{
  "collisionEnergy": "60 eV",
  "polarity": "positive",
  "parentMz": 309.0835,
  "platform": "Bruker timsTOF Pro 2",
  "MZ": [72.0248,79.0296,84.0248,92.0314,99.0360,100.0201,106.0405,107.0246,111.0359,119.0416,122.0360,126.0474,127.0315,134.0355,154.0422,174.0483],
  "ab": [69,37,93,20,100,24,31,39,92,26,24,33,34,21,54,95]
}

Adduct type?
[M+H]+
Formula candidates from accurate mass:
C10H14F2N4O3S (+2.5 ppm), C10H9FN8O3 (-6.3 ppm), C10H14F6N2S (-6.4 ppm); 68 CHNOPSFCl formulas within 10 ppm
What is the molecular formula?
C10H14F2N4O3S
Substructures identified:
sulfone, urea, pyrazole
Report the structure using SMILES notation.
O=C(Nc1cnn(CC(F)F)c1)N1CCS(=O)(=O)CC1
